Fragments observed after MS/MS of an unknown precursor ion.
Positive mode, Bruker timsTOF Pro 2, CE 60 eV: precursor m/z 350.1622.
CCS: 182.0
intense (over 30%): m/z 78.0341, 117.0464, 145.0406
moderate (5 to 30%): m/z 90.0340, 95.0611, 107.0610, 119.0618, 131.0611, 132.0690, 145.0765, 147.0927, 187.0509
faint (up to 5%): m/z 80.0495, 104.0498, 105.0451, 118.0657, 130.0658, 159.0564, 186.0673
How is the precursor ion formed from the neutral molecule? [M+H]+. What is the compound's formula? C19H19N5O2. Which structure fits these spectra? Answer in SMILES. Cc1onc(-c2ccccn2)c1C(=O)NC1CCN(c2ccccn2)C1.
